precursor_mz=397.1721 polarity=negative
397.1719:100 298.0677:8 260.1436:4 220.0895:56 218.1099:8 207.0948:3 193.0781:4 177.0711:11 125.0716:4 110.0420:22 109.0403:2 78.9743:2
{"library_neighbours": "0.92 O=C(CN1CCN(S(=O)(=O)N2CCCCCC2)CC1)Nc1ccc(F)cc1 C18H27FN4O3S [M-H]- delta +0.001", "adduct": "[M-H]-", "neutral_mass": "398.1788", "formula": "C18H27FN4O3S", "precursor_ion": "C18H26FN4O3S-", "fragments": "298.0677 C12H13FN3O3S-, 220.0895 C11H11FN3O-, 110.0420 C6H5FN-", "smiles": "O=C(CN1CCN(S(=O)(=O)N2CCCCCC2)CC1)Nc1cccc(F)c1", "instrument": "Bruker timsTOF Pro 2", "collision_energy": "stepped 20/40/60 eV", "ccs": "186.9"}
